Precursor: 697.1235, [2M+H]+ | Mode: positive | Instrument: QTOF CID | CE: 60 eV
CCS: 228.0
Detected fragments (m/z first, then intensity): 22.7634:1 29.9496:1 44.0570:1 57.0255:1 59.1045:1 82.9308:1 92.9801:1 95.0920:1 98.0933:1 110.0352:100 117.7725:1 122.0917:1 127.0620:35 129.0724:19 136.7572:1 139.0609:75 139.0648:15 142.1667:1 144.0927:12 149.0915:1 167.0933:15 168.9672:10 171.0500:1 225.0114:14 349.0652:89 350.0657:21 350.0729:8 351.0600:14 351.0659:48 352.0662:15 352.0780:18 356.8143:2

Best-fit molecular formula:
C15H17BrN4O
Report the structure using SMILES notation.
Cn1cnc(C(=O)N2CCCC2Cc2ccc(Br)cc2)n1
